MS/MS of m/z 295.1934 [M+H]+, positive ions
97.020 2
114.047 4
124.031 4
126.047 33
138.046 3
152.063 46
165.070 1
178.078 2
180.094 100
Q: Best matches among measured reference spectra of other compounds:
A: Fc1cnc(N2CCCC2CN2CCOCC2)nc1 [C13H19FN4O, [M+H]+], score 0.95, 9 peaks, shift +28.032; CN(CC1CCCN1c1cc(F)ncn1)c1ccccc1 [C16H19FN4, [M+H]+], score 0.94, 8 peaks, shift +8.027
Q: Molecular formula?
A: C15H23FN4O
Q: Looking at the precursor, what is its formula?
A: C15H24FN4O+
Q: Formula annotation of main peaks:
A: 180.094 C9H11FN3+; 152.063 C7H7FN3+; 126.047 C5H5FN3+; 124.031 C5H3FN3+; 114.047 C4H5FN3+
Q: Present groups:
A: tertiary amine, morpholine, pyrrolidine, pyrimidine, aryl fluoride
Q: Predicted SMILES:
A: CC1CN(CC2CCCN2c2ncc(F)cn2)CC(C)O1
Q: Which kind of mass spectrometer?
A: Bruker timsTOF Pro 2
Q: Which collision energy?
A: 40 eV
Q: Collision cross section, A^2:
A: 166.1
